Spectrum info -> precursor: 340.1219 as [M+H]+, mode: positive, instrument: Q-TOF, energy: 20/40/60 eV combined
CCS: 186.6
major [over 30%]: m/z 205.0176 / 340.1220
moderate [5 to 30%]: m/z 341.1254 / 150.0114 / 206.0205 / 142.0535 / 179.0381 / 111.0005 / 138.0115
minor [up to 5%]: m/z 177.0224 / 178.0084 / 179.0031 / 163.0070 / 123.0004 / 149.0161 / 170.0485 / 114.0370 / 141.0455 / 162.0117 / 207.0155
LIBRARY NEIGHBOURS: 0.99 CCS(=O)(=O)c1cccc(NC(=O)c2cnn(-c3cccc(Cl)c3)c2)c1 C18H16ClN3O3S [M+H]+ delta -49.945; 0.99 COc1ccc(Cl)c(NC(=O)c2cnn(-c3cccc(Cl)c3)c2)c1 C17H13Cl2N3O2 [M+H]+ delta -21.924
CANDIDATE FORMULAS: C19H18ClN3O (+2.3 ppm), C12H15ClFN9 (+6.9 ppm), C12H22F5NS2 (+9.6 ppm); 65 CHNOPSFCl formulas within 10 ppm
FORMULA: C19H18ClN3O
FRAGMENTS: 205.0176 C10H6ClN2O+, 179.0381 C9H8ClN2+, 177.0224 C9H6ClN2+, 111.0005 C6H4Cl+
SMILES: CCc1cccc(C)c1NC(=O)c1cnn(-c2ccc(Cl)cc2)c1
